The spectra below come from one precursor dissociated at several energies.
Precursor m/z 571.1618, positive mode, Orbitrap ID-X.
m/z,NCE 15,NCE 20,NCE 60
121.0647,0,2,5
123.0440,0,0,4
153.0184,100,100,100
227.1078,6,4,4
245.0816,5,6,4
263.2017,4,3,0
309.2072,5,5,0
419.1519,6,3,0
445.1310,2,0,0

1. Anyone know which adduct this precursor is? [M+H]+
2. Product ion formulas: 153.0184 C7H5O4+
3. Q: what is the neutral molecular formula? C32H26O10
4. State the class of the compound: Flavonoids / Biflavonoids and polyflavonoids
5. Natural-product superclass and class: Shikimates and Phenylpropanoids / Flavonoids
6. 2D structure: COc1ccc(C2Oc3cc(O)cc(O)c3C(=O)C2C2C(=O)c3c(O)cc(O)cc3OC2c2ccc(OC)cc2)cc1
7. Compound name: (-)-CHAMAEJASMENIN B
8. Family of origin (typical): Thymelaeaceae
